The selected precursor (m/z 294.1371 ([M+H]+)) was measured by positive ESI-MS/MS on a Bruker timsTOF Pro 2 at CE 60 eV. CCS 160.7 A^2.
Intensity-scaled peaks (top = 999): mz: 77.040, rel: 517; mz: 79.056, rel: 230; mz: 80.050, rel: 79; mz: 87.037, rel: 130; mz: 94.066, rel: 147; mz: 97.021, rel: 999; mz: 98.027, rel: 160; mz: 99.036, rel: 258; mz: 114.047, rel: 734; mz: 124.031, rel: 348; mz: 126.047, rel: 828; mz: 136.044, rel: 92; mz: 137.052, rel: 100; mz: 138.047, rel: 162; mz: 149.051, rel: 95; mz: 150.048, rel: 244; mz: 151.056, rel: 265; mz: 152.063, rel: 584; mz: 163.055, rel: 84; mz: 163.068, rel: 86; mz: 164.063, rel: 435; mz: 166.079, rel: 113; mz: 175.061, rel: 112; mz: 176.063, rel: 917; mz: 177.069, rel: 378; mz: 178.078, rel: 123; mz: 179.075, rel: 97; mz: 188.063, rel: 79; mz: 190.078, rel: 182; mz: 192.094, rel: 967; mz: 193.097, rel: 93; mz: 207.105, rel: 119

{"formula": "C13H16FN5O2", "smiles": "Cc1noc(CC2(O)CCCN(c3ncc(F)cn3)C2)n1"}
